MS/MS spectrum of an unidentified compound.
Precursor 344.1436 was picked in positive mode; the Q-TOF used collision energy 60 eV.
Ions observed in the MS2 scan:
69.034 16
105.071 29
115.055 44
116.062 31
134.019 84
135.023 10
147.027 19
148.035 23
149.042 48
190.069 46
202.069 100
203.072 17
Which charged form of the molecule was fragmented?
[M+H]+
Elemental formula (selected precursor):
C18H22N3O2S+
Assign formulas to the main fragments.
202.069 C12H12NS+; 190.069 C11H12NS+; 69.034 C4H5O+
What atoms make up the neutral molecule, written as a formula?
C18H21N3O2S
Total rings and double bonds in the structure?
10
Suggested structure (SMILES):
c1ccccc1-c1nc(CCNC(=O)CNC(=O)C2CC2)sc1C
